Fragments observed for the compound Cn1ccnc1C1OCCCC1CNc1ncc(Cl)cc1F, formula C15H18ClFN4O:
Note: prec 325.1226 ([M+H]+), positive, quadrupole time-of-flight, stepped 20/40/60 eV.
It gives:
167.1191 100 C9H15N2O+
325.1231 48 C15H19ClFN4O+
159.0130 28 C6H5ClFN2+
149.1083 10
122.0845 8
121.0769 8
107.0615 8
179.1190 6 C10H15N2O+
CCS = 170.3
